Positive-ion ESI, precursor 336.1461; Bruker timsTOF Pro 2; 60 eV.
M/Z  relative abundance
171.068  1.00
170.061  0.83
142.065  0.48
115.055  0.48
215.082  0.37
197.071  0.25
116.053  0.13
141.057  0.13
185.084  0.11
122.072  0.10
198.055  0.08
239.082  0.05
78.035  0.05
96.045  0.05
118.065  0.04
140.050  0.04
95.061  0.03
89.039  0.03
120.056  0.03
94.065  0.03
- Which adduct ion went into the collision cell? [M+H]+
- Formula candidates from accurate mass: C15H26FNO2S2 (-0.2 ppm), C18H17N5O2 (+1.8 ppm), C10H18F5N5O2 (+2.3 ppm), C13H15F2N9 (-9.0 ppm), C12H21F4NO5 (+9.7 ppm); 50 CHNOPSFCl formulas within 10 ppm
- Write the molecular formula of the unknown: C18H17N5O2
- What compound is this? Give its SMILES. n12ncnc1CCC(NC(=O)c1cccc(Oc3ccncc3)c1)C2
- What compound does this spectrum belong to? 3-(pyridin-4-yloxy)-N-{5H,6H,7H,8H-[1,2,4]triazolo[1,5-a]pyridin-6-yl}benzamide
